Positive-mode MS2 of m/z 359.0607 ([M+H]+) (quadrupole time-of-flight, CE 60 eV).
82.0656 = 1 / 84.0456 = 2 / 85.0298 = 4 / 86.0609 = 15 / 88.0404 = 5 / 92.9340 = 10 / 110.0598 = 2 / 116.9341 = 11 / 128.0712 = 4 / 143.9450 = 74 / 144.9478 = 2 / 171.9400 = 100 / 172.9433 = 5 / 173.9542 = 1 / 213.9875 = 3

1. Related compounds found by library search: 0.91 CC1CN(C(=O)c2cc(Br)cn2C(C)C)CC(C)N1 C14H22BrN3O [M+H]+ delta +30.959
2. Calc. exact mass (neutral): 358.0528
3. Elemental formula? C14H19BrN2O4
4. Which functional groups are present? carboxylic acid; amide; morpholine; aryl bromide
5. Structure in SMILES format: CC(C)n1cc(Br)cc1C(=O)N1CCOC(CC(=O)O)C1
